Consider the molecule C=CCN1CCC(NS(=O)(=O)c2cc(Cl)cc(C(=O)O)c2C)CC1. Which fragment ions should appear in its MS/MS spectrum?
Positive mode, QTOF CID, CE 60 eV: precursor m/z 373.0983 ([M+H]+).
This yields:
# Strong [> 30 %]
82.0655	94.0657	96.0813	122.0967	124.1124
# Medium [5–30 %]
68.0505	70.0658	80.0498	84.0814	108.0810	109.0772	109.0884
Collision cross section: 186.2
